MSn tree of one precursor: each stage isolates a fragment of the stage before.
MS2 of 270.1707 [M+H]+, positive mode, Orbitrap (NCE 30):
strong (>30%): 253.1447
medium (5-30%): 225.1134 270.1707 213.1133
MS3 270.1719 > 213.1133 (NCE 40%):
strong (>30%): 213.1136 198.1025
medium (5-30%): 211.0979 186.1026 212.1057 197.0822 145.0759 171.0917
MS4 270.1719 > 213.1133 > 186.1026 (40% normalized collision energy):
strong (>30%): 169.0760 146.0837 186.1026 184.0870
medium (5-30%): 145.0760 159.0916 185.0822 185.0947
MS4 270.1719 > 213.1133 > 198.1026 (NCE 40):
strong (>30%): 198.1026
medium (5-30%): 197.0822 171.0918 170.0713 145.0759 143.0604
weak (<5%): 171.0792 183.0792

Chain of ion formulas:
C15H20N5+ -(C3H7N)-> C12H13N4+ -(CHN)-> C11H12N3+
C15H20N5+ -(C3H7N)-> C12H13N4+ -(HN)-> C12H12N3+
Formula	C15H19N5
Smiles	Cc1ccc2nc(NCCCN)c3ncc(C)n3c2c1
